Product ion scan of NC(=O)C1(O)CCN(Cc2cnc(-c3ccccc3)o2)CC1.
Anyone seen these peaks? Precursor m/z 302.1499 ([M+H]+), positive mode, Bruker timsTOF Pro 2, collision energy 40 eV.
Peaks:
+++, 30-100% at m/z 130.0657 [C9H8N+]; 158.0606 [C10H8NO+].
++, 5-30% at m/z 104.0497.
